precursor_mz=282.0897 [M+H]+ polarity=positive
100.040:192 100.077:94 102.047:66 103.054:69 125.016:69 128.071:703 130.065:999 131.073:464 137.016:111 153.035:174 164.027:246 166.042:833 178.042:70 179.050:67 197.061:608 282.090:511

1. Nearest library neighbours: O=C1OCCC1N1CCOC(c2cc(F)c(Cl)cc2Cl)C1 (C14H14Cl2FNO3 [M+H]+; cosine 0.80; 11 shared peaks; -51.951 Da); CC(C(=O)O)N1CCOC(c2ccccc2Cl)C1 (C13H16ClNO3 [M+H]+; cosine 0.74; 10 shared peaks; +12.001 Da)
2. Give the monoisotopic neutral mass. 281.0819
3. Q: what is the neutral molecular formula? C14H16ClNO3
4. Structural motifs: lactone; tertiary amine; benzene ring; morpholine; aryl chloride
5. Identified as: 3-[2-(4-chlorophenyl)morpholin-4-yl]oxolan-2-one
6. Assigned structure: O=C1OCCC1N1CCOC(c2ccc(Cl)cc2)C1
7. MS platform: Bruker timsTOF Pro 2
8. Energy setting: stepped 20/40/60 eV
9. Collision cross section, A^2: 167.7
